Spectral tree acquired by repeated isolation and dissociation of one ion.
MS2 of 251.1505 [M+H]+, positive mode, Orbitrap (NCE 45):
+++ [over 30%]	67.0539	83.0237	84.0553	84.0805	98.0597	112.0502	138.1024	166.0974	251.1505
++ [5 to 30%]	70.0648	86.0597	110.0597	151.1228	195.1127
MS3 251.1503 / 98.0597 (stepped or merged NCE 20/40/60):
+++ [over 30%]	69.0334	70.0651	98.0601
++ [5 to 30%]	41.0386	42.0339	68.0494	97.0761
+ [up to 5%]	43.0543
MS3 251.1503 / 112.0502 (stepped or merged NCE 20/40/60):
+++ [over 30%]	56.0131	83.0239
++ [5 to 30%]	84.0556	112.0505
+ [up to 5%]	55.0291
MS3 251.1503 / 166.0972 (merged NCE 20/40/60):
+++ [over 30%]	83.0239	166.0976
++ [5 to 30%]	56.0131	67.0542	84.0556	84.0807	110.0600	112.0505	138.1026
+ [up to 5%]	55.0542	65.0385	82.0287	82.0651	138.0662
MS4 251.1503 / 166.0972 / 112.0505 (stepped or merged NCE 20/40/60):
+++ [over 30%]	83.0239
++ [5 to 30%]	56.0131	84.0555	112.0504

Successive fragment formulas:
C12H19N4O2+, minus C7H11N3O gives C5H8NO+
C12H19N4O2+, minus C8H13NO gives C4H6N3O+
C12H19N4O2+, minus C4H7NO gives C8H12N3O+, minus C4H6 gives C4H6N3O+
Q: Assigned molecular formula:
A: C12H18N4O2
Q: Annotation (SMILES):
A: Cc1nnc(N2CCCC(N3CCCC3=O)C2)o1
